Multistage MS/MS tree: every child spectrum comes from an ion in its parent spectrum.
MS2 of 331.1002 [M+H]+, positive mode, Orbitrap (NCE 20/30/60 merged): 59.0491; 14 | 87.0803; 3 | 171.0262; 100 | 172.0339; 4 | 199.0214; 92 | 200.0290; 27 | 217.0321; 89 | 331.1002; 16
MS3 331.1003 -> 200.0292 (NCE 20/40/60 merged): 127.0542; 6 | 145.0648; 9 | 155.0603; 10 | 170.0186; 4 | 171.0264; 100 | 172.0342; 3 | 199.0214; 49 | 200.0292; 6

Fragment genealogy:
C18H19O4S+ -(C6H11O3)-> C12H8OS+
FORMULA	C18H18O4S
SMILES	CCOC(=O)C(C)(C)Oc1cccc2c3ccccc3[s+]([O-])c12
